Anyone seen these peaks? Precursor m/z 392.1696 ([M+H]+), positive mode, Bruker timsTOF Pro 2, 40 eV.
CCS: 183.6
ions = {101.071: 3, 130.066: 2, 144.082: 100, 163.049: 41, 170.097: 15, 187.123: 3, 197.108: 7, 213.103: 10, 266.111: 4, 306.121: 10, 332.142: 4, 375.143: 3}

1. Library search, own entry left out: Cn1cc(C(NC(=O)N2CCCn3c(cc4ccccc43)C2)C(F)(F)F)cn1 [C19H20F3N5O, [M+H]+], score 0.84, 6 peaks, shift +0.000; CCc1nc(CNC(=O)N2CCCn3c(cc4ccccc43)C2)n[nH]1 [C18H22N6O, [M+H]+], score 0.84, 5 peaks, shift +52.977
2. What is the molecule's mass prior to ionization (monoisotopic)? 391.1620
3. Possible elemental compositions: C19H20F3N5O (+0.8 ppm), C21H26FNO3S (+1.5 ppm), C15H28F3NO5S (-4.4 ppm), C24H25NO2S (+4.4 ppm), C15H27Cl2N7O (-7.9 ppm); 95 CHNOPSFCl formulas within 10 ppm
4. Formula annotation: C19H20F3N5O
5. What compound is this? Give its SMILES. C1c2cc3ccccc3n2CCCN1C(=O)NCc1cn(C)nc1C(F)(F)F
